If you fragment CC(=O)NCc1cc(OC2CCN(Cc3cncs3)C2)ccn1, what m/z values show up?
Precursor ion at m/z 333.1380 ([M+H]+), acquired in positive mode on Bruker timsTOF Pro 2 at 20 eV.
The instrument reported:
mz=98.006 RelativeIntensity=31 label=C4H4NS+
mz=167.065 RelativeIntensity=100 label=C8H11N2S+
mz=167.082 RelativeIntensity=29 label=C8H11N2O2+
mz=264.080 RelativeIntensity=19
mz=333.139 RelativeIntensity=65 label=C16H21N4O2S+
